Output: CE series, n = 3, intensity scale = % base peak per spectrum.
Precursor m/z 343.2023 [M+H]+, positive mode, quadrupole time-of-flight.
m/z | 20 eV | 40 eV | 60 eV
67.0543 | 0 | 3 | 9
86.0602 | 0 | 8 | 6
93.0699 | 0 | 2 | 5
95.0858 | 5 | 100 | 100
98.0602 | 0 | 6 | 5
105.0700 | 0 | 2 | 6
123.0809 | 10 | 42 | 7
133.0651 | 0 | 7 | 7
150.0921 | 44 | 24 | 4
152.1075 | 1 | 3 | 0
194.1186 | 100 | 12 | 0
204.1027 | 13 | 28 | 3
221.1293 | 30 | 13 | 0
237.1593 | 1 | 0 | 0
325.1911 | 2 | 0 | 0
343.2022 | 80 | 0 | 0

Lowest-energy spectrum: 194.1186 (C11H16NO2+) on top. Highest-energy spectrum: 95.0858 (C7H11+) on top.
fragments: 221.1293 C12H17N2O2+; 204.1027 C12H14NO2+; 194.1186 C11H16NO2+; 150.0921 C9H12NO+; 123.0809 C8H11O+; 95.0858 C7H11+
formula: C20H26N2O3
smiles: O=C(NCCC(=O)N1CCOc2ccccc2C1)C1CC2CCC1C2
